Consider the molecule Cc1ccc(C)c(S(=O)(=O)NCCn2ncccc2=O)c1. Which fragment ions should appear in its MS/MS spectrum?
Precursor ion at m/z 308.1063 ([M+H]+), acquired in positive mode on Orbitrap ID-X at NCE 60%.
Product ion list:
133.076 3
125.042 4 C7H9S+
123.056 100 C6H7N2O+
122.072 21 C6H8N3+
109.065 3
105.070 44 C8H9+
103.054 7 C8H7+
97.040 21 C4H5N2O+
95.061 3 C5H7N2+
95.049 4
92.062 3 C7H8+
91.054 6 C7H7+
82.029 3
79.054 12
55.018 3
